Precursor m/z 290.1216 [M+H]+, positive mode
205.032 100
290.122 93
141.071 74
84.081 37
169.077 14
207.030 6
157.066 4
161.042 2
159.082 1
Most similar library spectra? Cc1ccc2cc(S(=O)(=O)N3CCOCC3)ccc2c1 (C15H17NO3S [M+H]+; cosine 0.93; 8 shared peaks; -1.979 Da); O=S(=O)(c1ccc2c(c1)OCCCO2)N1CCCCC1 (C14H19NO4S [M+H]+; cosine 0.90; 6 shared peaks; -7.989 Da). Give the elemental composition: C16H19NO2S. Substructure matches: sulfonamide, benzene ring, piperidine. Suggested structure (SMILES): Cc1ccc2cc(S(=O)(=O)N3CCCCC3)ccc2c1. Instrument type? Bruker timsTOF Pro 2. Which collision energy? 20 eV. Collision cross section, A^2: 165.8.
